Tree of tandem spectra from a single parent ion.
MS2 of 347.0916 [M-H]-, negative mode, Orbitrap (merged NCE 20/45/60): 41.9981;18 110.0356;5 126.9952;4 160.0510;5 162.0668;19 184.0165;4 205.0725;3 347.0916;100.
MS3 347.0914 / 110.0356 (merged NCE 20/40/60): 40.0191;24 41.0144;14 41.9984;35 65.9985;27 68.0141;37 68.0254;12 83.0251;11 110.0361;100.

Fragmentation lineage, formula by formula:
C16H16ClN4O3-, minus C12H12ClNO2 gives C4H4N3O-
Which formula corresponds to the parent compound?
C16H17ClN4O3
Structure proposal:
COc1cc(C(=O)NC2CCN(c3cc(=O)[nH]cn3)C2)ccc1Cl
